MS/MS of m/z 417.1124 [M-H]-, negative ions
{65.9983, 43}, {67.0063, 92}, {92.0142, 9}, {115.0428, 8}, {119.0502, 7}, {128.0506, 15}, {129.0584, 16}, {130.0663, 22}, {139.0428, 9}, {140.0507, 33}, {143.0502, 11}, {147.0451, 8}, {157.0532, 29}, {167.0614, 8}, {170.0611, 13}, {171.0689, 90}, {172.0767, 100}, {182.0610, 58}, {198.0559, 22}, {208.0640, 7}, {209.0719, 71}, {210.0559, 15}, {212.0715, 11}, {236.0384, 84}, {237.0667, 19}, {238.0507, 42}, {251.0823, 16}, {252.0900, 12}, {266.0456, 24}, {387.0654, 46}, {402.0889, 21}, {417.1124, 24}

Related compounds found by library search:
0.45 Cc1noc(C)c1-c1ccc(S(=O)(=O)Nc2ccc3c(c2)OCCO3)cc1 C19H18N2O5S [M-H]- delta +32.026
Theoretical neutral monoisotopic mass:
418.1199
Formula:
C20H22N2O6S
Parent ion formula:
C20H21N2O6S-
Structural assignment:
COc1cc(NS(=O)(=O)c2ccc(-c3c(C)noc3C)cc2)cc(OC)c1OC
Proposed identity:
4-(3,5-DIMETHYL-1,2-OXAZOL-4-YL)-N-(3,4,5-TRIMETHOXYPHENYL)BENZENE-1-SULFONAMIDE
MS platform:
Orbitrap ID-X, MSn scans merged into one pseudo-MS2
CE:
stepped or merged NCE 20/30/40/60
